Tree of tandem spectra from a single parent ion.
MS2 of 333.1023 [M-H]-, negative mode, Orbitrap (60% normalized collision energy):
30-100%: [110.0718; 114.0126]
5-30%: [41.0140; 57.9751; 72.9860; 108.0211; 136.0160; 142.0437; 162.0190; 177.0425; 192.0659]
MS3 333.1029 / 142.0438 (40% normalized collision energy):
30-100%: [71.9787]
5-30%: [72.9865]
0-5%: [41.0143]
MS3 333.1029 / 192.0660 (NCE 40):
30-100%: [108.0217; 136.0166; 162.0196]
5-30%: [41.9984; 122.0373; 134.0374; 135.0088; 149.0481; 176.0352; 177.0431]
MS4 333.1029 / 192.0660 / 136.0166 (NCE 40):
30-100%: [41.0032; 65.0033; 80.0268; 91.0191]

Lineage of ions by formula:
C15H17N4O3S-, minus C10H9NO3 gives C5H8N3S-
C15H17N4O3S-, minus C5H7N3S gives C10H10NO3-, minus C3H6N gives C7H4O3-
FORMULA: C15H18N4O3S
SMILES: COc1ccc(C(=O)N2CCN(c3nnc(C)s3)CC2)c(O)c1
